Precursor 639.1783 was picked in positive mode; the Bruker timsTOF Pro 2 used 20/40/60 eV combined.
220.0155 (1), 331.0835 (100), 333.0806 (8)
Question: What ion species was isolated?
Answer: [2M+Na]+
Question: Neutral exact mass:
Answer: 308.0943
Question: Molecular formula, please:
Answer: C13H16N4O3S
Question: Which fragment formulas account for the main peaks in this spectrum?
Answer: 331.0835 C13H16N4NaO3S+
